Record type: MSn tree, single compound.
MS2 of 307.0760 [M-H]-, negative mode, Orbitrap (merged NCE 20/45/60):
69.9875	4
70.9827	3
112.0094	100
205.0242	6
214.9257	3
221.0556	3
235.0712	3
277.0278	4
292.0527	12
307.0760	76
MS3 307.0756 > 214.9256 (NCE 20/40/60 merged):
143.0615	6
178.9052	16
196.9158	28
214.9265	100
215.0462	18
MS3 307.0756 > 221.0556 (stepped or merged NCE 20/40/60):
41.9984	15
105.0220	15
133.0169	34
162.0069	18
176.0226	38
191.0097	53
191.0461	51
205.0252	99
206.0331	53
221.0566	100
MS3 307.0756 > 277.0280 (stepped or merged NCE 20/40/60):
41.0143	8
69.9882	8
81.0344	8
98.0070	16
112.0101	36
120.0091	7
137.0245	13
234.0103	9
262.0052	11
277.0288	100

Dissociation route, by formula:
C14H15N2O4S- -(C2H6)-> C12H9N2O4S-
Formula: C14H16N2O4S
Smiles: COc1cc(C(=O)Nc2nc(C)cs2)cc(OC)c1OC
